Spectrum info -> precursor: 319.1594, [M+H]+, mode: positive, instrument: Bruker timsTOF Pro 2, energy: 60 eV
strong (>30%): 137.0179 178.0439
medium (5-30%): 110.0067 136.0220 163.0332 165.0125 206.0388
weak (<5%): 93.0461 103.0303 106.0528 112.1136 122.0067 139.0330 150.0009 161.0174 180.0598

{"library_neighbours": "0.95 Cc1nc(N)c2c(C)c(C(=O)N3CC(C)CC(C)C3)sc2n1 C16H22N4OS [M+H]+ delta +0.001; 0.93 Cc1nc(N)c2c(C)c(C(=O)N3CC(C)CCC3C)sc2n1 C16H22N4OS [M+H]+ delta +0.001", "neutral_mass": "318.1514", "formula": "C16H22N4OS", "smiles": "Cc1nc(N)c2c(C)c(C(=O)N3CCCCC(C)C3)sc2n1", "name": "2,5-dimethyl-6-(3-methylazepane-1-carbonyl)thieno[2,3-d]pyrimidin-4-amine"}
